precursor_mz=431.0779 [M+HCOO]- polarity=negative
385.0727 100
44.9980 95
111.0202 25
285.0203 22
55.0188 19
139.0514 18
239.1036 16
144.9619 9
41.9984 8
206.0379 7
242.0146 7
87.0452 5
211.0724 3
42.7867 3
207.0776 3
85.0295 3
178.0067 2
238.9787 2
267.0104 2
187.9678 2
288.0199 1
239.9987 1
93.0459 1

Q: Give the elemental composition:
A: C17H20Cl2N2O4
Q: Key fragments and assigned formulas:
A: 385.0727 C17H19Cl2N2O4-; 285.0203 C12H11Cl2N2O2-; 44.9980 CHO2-
Q: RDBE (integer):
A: 8
Q: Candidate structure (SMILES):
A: COC(=O)C(C)CNC(=O)C1CCCN1C(=O)c1cc(Cl)cc(Cl)c1
Q: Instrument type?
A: Orbitrap ID-X, MSn scans merged into one pseudo-MS2
Q: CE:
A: merged NCE 15/20/40/60
